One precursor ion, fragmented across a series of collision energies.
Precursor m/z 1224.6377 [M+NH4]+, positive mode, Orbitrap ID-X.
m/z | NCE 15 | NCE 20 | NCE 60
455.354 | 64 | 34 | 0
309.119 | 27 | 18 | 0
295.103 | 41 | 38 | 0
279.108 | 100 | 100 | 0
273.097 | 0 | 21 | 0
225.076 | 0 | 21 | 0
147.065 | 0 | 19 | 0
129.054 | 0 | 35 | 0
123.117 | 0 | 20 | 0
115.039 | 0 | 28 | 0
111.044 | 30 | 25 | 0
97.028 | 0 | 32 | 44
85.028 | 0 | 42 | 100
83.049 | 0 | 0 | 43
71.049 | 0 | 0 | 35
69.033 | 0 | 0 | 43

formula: C58H94O26
class: Prenol lipids / Triterpenoids
name: Jujuboside A
smiles: OC1C(OC2C(OC3C(O)COC(OC4CCC5(C)C(CCC6(C)C5CCC5C7C(C)(O)CC(C=C(C)C)OC78CC56CO8)C4(C)C)C3OC3OC(C)C(O)C(O)C3O)OC(COC3OC(CO)C(O)C(O)C3O)C(O)C2O)OCC(O)C1O
main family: Rhamnaceae
